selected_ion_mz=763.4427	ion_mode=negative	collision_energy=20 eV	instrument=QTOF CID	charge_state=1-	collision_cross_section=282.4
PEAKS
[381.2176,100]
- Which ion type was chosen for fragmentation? [2M-H]-
- Which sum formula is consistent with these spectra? C23H30N2O3
- Major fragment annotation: 381.2176 C23H29N2O3-
